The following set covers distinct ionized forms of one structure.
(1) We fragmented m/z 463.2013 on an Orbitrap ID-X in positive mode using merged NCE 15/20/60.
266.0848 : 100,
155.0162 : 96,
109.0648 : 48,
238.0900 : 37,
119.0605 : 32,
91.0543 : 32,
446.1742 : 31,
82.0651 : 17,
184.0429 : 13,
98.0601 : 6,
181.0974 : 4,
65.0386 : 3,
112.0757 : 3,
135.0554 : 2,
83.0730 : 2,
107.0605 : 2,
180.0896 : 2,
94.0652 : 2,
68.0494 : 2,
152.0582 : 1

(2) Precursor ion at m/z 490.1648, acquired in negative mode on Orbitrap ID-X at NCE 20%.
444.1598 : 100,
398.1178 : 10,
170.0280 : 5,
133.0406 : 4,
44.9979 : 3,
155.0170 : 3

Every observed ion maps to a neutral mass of 445.1675 from 463.2013 as [M+NH4]+; 445.1666 from 490.1648 as [M+HCOO]-.
Deduce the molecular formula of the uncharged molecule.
C22H27N3O5S
Assign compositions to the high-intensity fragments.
from the [M+HCOO]- precursor, 444.1598 C22H26N3O5S-, 398.1178 C20H20N3O4S-, 170.0280 C7H8NO2S-, 133.0406 C7H5N2O-, 44.9979 CHO2-
Tentative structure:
CCOC(=O)Nc1ccc(NC(=O)C2CCN(S(=O)(=O)c3ccc(C)cc3)CC2)cc1
